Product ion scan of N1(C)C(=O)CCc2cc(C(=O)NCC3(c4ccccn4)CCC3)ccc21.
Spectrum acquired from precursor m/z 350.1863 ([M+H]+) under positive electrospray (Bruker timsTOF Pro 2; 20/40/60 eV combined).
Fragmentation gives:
(115.055,2) = C9H7+
(117.058,7) = C8H7N+
(118.066,3) = C8H8N+
(132.082,8) = C9H10N+
(142.066,3) = C10H8N+
(146.097,3) = C10H12N+
(160.077,8) = C10H10NO+
(188.072,100) = C11H10NO2+
(350.187,52) = C21H24N3O2+
Ion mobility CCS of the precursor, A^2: 192.1
